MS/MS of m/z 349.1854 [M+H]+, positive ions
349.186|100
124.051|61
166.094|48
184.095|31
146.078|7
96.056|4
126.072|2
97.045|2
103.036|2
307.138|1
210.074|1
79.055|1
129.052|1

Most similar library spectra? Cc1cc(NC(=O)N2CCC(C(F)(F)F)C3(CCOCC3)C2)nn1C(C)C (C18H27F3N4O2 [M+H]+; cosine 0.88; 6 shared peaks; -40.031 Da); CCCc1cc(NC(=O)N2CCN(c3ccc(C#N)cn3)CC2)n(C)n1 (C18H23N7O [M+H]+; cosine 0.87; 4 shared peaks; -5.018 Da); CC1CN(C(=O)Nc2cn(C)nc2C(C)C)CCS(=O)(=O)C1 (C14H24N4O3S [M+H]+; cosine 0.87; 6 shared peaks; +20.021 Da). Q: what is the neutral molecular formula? C15H23F3N4O2. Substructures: alcohol; urea; pyrazole; trifluoromethyl. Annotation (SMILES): Cc1cc(NC(=O)N2CCCC(O)(C(F)(F)F)CC2)nn1C(C)C. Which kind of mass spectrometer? Bruker timsTOF Pro 2. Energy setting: 20/40/60 eV combined. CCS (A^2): 181.0.
